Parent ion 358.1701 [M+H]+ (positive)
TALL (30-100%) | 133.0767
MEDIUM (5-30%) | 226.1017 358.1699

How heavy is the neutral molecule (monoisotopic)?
357.1623
Possible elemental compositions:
C18H23N5OS (+1.4 ppm), C14H23N5O6 (-5.6 ppm), C10H22ClF2N9O (+6.8 ppm); 51 CHNOPSFCl formulas within 10 ppm
Formula:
C18H23N5OS
Write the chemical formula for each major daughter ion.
226.1017 C10H16N3OS+, 133.0767 C8H9N2+
Proposed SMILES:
CC(=O)NC1(c2nc(C)cs2)CCN(Cc2cc(C#N)n(C)c2C)C1
MS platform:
Bruker timsTOF Pro 2
Which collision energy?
20 eV
CCS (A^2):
190.9
